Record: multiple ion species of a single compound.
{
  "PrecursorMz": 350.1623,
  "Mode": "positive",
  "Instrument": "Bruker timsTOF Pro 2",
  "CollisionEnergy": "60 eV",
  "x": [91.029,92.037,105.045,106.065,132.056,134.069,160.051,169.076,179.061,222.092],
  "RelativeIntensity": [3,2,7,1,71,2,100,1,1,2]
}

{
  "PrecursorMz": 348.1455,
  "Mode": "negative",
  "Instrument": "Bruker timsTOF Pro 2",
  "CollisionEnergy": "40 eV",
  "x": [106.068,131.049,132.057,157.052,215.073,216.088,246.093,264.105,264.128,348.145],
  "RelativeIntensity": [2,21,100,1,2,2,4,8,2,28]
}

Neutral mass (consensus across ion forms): 349.1550 from 350.1623 as [M+H]+; 349.1528 from 348.1455 as [M-H]-
1. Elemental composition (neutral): C19H19N5O2
2. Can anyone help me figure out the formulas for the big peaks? from the [M+H]+ precursor, 160.051 C8H6N3O+; 132.056 C7H6N3+
3. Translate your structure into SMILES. Cc1nc2cc(C(=O)Nc3cc(C(=O)NC4CC4)ccc3C)cnc2[nH]1
4. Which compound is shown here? N-[5-(cyclopropylcarbamoyl)-2-methylphenyl]-2-methyl-3H-imidazo[4,5-b]pyridine-6-carboxamide
